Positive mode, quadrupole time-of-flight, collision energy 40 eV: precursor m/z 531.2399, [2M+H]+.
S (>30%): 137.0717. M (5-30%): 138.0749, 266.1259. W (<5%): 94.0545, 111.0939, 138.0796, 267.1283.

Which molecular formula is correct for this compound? C11H15N5O3. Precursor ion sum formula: C22H31N10O6+. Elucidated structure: C(C)c1c(C(=O)N(C)Cc2noc(O)n2)cnn1C. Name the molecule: 5-ethyl-N-[(5-hydroxy-1,2,4-oxadiazol-3-yl)methyl]-N,1-dimethyl-1H-pyrazole-4-carboxamide.
